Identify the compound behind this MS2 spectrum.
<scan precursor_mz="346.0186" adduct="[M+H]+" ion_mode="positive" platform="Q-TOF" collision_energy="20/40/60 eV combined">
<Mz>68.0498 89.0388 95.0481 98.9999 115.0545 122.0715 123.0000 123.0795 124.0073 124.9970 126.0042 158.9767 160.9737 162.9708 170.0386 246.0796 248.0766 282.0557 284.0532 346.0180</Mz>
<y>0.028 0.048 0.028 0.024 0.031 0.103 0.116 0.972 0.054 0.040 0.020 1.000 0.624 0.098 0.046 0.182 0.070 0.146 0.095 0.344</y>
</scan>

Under [M+H]+, neutral M equals 346.0186 - 1.0073 = 345.0113 Da.
Got 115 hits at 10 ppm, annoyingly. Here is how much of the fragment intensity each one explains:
C8H10ClF2N5O4S +0.9 ppm, 97%
C10H14Cl2FN3O3S -1.1 ppm, 97%
C13H13Cl2N3O2S +2.2 ppm, 97%
No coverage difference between C13H13Cl2N3O2S and C8H10ClF2N5O4S was observed; formula = C13H13Cl2N3O2S (+2.2 ppm, RDBE 8).
Observed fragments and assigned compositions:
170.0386 C6H8N3OS+, loss of C7H6Cl2O
158.9767 C7H5Cl2+, loss of C6H9N3O2S
124.0073 C7H5Cl+, loss of C6H9ClN3O2S
123.0000 C7H4Cl+, loss of C6H10ClN3O2S
122.0715 C6H8N3+, loss of C7H6Cl2O2S
89.0388 C7H5+, loss of C6H9Cl2N3O2S
Result: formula C13H13Cl2N3O2S, SMILES O=S(=O)(Cc1nc(C2CC2)n[nH]1)Cc1c(Cl)cccc1Cl
